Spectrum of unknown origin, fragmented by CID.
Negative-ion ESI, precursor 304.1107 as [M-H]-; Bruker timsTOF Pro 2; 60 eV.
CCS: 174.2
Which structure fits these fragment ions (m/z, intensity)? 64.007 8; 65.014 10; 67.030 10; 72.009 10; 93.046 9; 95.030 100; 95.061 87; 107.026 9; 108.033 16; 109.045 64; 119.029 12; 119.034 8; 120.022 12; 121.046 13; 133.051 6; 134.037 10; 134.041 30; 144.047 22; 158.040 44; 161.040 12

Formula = C15H16FN3O3
Groups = carboxylic acid; amide; benzene ring; pyrazole; aryl fluoride
Name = 2-[(1-ethyl-1H-pyrazol-4-yl)formamido]-3-(4-fluorophenyl)propanoic acid
Smiles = CCn1cc(C(=O)NC(Cc2ccc(F)cc2)C(=O)O)cn1
